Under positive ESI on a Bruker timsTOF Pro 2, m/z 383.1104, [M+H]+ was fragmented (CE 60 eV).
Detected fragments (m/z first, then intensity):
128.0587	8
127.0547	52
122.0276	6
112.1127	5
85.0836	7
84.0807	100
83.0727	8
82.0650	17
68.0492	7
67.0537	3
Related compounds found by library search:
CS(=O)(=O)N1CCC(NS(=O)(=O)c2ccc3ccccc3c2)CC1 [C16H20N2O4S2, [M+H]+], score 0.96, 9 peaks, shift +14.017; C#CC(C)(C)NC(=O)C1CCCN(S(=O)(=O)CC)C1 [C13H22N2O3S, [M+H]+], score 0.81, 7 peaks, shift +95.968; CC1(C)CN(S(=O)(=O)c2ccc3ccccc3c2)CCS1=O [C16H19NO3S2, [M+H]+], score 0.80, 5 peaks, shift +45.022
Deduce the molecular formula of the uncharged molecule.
C17H22N2O4S2
What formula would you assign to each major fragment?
127.0547 C10H7+, 84.0807 C5H10N+, 83.0727 C5H9N+, 82.0650 C5H8N+, 68.0492 C4H6N+
Neutral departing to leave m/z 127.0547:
C7H16N2O4S2
Characteristic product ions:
84.0807 = tetrahydropyridinium (piperidine type)
Hydrogen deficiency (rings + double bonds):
8
Which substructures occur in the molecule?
sulfonamide; benzene ring; piperidine
Structure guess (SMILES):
CCS(=O)(=O)N1CCC(NS(=O)(=O)c2ccc3ccccc3c2)CC1
